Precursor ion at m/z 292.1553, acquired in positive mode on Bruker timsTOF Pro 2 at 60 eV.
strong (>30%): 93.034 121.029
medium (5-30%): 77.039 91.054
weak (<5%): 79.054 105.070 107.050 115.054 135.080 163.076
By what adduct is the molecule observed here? [M+H]+
Formula: C16H21NO4
Propose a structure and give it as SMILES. CCCOc1cccc(C(=O)N2CCC(C)(C(=O)O)C2)c1
